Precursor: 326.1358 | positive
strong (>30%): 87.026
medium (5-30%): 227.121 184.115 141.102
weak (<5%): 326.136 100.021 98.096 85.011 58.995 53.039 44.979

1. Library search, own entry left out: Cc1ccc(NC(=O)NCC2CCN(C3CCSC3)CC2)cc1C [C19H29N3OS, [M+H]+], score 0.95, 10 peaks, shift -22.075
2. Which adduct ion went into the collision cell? [M+H]+
3. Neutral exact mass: 325.1283
4. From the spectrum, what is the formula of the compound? C15H23N3OS2
5. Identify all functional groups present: tertiary amine, urea, thioether, piperidine, thiophene
6. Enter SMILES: O=C(NCC1CCN(C2CCSC2)CC1)Nc1cccs1
7. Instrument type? Orbitrap ID-X
8. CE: NCE 45%
